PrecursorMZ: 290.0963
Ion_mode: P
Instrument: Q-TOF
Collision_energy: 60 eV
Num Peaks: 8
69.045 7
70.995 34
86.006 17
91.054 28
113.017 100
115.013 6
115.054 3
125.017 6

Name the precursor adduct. [M+H]+
Based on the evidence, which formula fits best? C14H15N3O2S
Predicted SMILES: CC(=O)NCC(=O)Nc1nc(Cc2ccccc2)cs1
